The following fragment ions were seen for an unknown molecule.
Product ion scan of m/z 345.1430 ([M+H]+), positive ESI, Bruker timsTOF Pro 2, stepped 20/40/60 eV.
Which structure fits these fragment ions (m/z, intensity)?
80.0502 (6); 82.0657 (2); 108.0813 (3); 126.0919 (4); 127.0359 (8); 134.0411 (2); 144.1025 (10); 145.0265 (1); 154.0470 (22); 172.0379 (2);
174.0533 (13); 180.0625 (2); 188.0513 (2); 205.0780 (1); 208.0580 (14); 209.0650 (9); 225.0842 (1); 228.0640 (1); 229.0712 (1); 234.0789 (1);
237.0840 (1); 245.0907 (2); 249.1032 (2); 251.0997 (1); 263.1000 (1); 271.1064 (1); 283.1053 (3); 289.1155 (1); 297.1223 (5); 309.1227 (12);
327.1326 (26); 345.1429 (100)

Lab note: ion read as [M+H]+, so M = 345.1430 - 1.0073 = 344.1357 Da.
Note: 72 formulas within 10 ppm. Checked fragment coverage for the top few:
C11H25FN4O3S2 +1.5 ppm, 83%
C16H19F3N2O3 +2.8 ppm, 85%
C10H21FN4O8 +4.0 ppm, 79%
The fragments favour C16H19F3N2O3 (+2.8 ppm; RDBE 7).
With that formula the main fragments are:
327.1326 C16H18F3N2O2+, loss of water (H2O)
309.1227 C16H16F3N2O+, loss of two waters (H4O2)
209.0650 C11H9F2NO+, loss of C5H11FNO2
174.0533 C8H7F3N+, loss of C8H13NO3
144.1025 C7H14NO2+, loss of C9H6F3NO
Matched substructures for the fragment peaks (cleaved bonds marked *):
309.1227 *CC1CC(*)CN1C1CCN(c2ccccc2C(F)(F)F)C1=O
174.0533 *CN(*)c1ccccc1C(F)(F)F
144.1025 *CC(*)N1CC(O)CC1CO
Verdict: O=C1C(N2CC(O)CC2CO)CCN1c1ccccc1C(F)(F)F (formula C16H19F3N2O3).
